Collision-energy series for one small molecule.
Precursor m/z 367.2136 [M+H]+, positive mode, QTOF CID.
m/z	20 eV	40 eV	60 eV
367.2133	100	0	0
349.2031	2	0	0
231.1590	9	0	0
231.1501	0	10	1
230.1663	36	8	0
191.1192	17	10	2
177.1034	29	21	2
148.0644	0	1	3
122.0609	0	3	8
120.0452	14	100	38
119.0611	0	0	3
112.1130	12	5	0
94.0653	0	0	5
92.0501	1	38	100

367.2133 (C21H27N4O2+) rules the low-energy spectrum, and 92.0501 (C6H6N+) rules the high-energy one.
{"fragments": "231.1501 C14H19N2O+; 230.1663 C14H20N3+; 191.1192 C11H15N2O+; 177.1034 C10H13N2O+; 120.0452 C7H6NO+; 112.1130 C7H14N+; 92.0501 C6H6N+", "formula": "C21H26N4O2", "smiles": "Cc1cncc(C(=O)N2CC(C)(C)N(C(=O)c3cncc(C)c3)CC2C)c1"}
